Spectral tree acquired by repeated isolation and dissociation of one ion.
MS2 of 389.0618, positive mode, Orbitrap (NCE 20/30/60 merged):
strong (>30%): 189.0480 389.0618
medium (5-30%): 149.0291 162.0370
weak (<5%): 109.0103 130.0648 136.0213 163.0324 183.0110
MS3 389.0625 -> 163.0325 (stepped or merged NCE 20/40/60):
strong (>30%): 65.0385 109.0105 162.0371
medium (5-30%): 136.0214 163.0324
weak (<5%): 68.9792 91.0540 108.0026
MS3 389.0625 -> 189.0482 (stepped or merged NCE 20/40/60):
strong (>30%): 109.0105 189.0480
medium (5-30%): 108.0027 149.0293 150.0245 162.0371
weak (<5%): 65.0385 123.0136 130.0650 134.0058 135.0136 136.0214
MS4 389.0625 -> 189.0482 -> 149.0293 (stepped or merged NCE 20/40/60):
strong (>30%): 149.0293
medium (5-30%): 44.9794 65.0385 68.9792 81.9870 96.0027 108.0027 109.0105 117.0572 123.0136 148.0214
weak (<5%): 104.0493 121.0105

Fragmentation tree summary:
C18H17N2O4S2+ -(C10H10O4S)-> C8H7N2S+
C18H17N2O4S2+ -(C8H8O4S)-> C10H9N2S+ -(C2H2N)-> C8H7NS+
Adduct	[M+H]+
Formula	C18H16N2O4S2
Smiles	CS(=O)(=O)c1cccc(C(=O)OC2CN(c3nc4ccccc4s3)C2)c1
